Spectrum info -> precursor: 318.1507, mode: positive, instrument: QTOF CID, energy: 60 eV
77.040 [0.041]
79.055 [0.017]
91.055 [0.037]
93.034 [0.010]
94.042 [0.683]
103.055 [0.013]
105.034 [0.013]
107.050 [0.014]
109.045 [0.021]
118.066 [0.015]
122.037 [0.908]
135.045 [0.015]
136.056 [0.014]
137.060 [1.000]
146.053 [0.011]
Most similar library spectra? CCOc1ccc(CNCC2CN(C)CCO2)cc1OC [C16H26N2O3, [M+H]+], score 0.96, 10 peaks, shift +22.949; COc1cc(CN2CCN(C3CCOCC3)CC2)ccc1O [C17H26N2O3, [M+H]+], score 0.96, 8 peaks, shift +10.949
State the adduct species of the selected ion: [M+H]+
Give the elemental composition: C18H20FNO3
So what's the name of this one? 4-{[2-(3-fluorophenyl)morpholin-4-yl]methyl}-2-methoxyphenol
Give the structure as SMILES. COc1cc(CN2CCOC(c3cccc(F)c3)C2)ccc1O
